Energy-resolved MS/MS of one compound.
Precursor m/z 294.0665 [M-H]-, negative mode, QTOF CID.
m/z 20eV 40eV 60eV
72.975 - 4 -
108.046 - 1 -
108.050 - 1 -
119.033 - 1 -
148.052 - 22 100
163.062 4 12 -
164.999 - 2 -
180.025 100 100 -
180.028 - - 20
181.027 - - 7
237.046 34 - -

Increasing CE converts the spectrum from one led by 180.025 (C7H6N3OS-) to one led by 148.052 (C7H6N3O-).
Fragments	237.046 C9H9N4O2S-, 180.025 C7H6N3OS-, 148.052 C7H6N3O-
Formula	C11H13N5O3S
Smiles	CNC(=O)NC(=O)CSc1nnc(-c2ccco2)n1C
